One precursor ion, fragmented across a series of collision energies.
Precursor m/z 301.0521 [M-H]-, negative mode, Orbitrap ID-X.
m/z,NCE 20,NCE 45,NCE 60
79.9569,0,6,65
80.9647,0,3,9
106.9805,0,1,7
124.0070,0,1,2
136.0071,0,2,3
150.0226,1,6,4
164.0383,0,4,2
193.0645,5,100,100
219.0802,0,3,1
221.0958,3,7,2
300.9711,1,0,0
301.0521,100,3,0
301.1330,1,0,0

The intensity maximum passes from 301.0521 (C8H17N2O6S2-) at low energy to 193.0645 (C6H13N2O3S-) at high energy.
1. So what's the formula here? C8H18N2O6S2
2. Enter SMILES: O=S(=O)(O)CCN1CCN(CCS(=O)(=O)O)CC1
3. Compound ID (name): PIPES
